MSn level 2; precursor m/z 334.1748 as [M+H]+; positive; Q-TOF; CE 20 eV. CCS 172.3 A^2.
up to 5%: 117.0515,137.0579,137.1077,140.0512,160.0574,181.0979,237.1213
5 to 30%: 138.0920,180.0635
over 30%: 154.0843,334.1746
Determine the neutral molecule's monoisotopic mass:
333.1664
Formula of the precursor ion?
C15H23F3N3O2+
Note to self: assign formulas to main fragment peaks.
180.0635 C7H9F3NO+, 154.0843 C6H11F3N+, 137.0579 C6H8F3+, 117.0515 C6H7F2+
Composition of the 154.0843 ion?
C6H11F3N+
What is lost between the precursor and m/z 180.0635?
C8H14N2O
State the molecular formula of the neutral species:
C15H22F3N3O2
Equivalents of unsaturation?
5
Which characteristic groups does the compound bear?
urea; trifluoromethyl
Compound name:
N-[2-(3,5-dimethyl-1,2-oxazol-4-yl)propyl]-3-methyl-3-(2,2,2-trifluoroethyl)azetidine-1-carboxamide
Molecular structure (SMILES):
Cc1noc(C)c1C(C)CNC(=O)N1CC(C)(CC(F)(F)F)C1
